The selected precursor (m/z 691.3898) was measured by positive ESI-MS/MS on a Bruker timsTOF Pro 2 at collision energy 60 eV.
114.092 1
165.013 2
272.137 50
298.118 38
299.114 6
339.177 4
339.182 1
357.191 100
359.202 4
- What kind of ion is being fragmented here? [2M+Na]+
- Formula: C17H26N4O3
- Peak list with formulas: 357.191 C17H26N4NaO3+; 272.137 C13H19N3NaO2+
- Double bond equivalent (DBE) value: 7
- Structural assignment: CCCNC(=O)NC(C)(C)C(=O)NCCNC(=O)c1ccccc1
